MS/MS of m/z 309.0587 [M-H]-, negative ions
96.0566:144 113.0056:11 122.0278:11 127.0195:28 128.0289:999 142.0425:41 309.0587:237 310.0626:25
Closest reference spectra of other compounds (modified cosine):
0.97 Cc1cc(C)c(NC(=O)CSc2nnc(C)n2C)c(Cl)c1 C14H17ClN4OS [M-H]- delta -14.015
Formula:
C13H15ClN4OS
What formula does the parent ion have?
C13H14ClN4OS-
Peak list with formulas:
142.0425 C7H9ClN-, 128.0289 C4H6N3S-, 96.0566 C4H6N3-
What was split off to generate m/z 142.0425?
C6H5N3OS
Which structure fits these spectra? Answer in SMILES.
Cc1ccc(NC(=O)CSc2nnc(C)n2C)c(Cl)c1
Which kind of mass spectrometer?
Bruker timsTOF Pro 2
Which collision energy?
stepped 20/40/60 eV
CCS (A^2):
170.3
